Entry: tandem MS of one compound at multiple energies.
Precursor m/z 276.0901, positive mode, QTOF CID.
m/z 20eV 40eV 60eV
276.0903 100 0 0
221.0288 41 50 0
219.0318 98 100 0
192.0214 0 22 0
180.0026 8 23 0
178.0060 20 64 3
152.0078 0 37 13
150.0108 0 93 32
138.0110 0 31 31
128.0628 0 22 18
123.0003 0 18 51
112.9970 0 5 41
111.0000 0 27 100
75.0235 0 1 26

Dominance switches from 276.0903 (C14H15ClN3O+) to 111.0000 (C6H4Cl+) across the collision energy range.
{"adduct": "[M+H]+", "fragments": "219.0318 C11H8ClN2O+; 111.0000 C6H4Cl+; 75.0235 C6H3+", "formula": "C14H14ClN3O", "smiles": "Cc1nn(-c2ccc(Cl)cc2)cc1C(=O)NC1CC1"}
